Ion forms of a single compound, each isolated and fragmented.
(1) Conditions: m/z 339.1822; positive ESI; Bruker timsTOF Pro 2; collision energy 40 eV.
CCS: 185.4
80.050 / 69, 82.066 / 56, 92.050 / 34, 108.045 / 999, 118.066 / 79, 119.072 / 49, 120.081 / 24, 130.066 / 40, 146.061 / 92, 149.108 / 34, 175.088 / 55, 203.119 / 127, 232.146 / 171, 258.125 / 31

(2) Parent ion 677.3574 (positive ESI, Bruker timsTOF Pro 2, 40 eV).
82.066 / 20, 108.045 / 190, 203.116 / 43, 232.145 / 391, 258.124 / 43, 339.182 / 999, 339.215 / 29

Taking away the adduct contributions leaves 338.1749 from 339.1822 as [M+H]+; 338.1751 from 677.3574 as [2M+H]+.
1. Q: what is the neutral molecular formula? C19H22N4O2
2. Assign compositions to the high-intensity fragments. from the [M+H]+ precursor, 232.146 C13H18N3O+, 203.119 C12H15N2O+, 146.061 C9H8NO+, 118.066 C8H8N+, 108.045 C6H6NO+
3. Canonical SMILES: Cc1cc[nH]c1C(=O)NCC1CC(=O)N(C2CC2)C1c1cccnc1
